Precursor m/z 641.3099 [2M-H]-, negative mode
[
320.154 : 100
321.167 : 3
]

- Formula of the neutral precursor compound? C18H19N5O
- What's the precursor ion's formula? C36H37N10O2-
- Instrument: Bruker timsTOF Pro 2
- Energy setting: 60 eV
- Collision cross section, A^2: 261.0
